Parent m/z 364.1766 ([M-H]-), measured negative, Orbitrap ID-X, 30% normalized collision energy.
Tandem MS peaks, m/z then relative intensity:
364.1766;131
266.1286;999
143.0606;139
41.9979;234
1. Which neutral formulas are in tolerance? C17H27ClF3N3 (-1.9 ppm), C20H31NOS2 (-2.3 ppm), C20H23N5O2 (-3.6 ppm), C14H27F4NO5 (+3.7 ppm), C12H24FN7O5 (+4.3 ppm); 21 CHNOPSFCl formulas within 5 ppm
2. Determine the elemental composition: C20H23N5O2
3. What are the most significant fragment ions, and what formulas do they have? 266.1286 C16H16N3O-, 143.0606 C9H7N2-, 41.9979 CNO-
4. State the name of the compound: N-[1-(3-ETHYL-1,2,4-OXADIAZOL-5-YL)CYCLOHEXYL]-3-PHENYL-1H-PYRAZOLE-5-CARBOXAMIDE
5. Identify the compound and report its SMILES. CCc1noc(C2(NC(=O)c3cc(-c4ccccc4)n[nH]3)CCCCC2)n1
